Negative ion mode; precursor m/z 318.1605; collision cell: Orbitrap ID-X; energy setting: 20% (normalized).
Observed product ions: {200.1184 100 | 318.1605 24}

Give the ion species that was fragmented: [M-H]-. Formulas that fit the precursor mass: C15H21F4N3 (+1.9 ppm), C20H21N3O (-2.1 ppm), C9H23F2N5O5 (+3.3 ppm), C14H26ClF4N (-3.8 ppm), C14H26ClN3O3 (+4.7 ppm); 10 CHNOPSFCl formulas within 5 ppm. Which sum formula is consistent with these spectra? C20H21N3O. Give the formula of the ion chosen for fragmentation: C20H20N3O-. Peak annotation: 200.1184 C12H14N3-. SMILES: O=C(Cc1ccccc1)N1CCC(c2nc3ccccc3[nH]2)CC1.
